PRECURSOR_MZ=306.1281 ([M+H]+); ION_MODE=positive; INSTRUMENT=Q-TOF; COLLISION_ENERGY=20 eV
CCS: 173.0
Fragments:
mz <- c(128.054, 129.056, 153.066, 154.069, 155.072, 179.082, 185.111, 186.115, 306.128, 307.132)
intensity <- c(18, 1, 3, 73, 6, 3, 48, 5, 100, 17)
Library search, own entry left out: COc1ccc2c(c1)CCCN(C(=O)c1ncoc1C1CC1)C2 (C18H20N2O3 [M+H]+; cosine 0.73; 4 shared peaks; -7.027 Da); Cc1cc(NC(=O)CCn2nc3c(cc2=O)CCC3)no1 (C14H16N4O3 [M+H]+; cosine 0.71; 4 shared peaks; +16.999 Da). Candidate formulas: C10H22F2NO5P (+1.5 ppm), C15H19N3O2S (+3.4 ppm), C12H17F2N3O4 (+6.9 ppm); 42 CHNOPSFCl formulas within 10 ppm. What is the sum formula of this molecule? C15H19N3O2S. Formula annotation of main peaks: 185.111 C9H17N2S+, 154.069 C8H12NS+, 128.054 C6H10NS+. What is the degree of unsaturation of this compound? 8. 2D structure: CCc1nc(C)c(C(C)N(C)C(=O)c2ncccc2O)s1.
